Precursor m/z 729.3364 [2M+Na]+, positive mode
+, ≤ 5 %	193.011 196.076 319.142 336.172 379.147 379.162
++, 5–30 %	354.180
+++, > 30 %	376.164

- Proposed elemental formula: C20H23N3O3
- Assigned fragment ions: 376.164 C20H23N3NaO3+
- Assigned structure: Cc1ccc(-c2cncc(C(=O)N3CCCC(O)(CC(N)=O)C3)c2)cc1
- Which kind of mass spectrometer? Bruker timsTOF Pro 2
- Which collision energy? stepped 20/40/60 eV
- CCS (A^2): 266.8
